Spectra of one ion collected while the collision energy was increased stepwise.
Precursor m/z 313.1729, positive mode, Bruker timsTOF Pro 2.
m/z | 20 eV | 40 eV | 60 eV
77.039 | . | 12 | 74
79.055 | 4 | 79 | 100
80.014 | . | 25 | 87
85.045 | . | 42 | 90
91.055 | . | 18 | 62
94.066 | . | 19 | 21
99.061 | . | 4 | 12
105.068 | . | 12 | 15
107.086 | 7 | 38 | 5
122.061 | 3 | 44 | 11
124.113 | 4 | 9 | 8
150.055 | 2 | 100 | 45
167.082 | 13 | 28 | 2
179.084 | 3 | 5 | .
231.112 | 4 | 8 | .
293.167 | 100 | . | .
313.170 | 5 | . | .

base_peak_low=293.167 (C16H22FN2O2+); base_peak_high=79.055 (C6H7+)
Identify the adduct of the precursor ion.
[M+H]+
Neutral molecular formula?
C16H22F2N2O2
Which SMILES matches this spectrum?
O=C(NCCC1CCC(F)(F)CC1)c1onc2c1CCCC2
